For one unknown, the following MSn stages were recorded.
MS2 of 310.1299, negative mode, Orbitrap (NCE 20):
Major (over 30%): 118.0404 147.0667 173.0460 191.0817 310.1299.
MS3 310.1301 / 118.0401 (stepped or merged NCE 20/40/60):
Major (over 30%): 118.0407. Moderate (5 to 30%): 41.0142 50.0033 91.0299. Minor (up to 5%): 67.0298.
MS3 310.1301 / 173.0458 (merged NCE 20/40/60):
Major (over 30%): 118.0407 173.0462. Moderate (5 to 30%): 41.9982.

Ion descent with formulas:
C16H16N5O2-, minus C10H12N2O2 gives C6H4N3-
C16H16N5O2-, minus C8H11NO gives C8H5N4O-
Which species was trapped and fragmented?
[M-H]-
Molecular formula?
C16H17N5O2
Structure, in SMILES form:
COc1ccc(CNC(=O)NCc2nnc3ccccn23)cc1
